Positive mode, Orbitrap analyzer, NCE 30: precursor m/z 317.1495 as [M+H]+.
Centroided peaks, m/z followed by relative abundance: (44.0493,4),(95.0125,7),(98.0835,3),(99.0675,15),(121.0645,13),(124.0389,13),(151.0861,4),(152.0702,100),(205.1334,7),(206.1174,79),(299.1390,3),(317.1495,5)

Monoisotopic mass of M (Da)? 316.1423
Ion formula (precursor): C17H21N2O4+
What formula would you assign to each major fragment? 206.1174 C12H16NO2+, 152.0702 C8H10NO2+, 124.0389 C6H6NO2+, 121.0645 C8H9O+, 99.0675 C5H9NO+
m/z 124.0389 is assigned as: C6H6NO2+
Loss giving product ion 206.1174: C5H5NO2
What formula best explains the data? C17H20N2O4
What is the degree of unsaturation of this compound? 9
Identify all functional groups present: amide; benzene ring; furan
Molecular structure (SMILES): Cc1ccccc1OCC(=O)NCCCNC(=O)c1ccco1
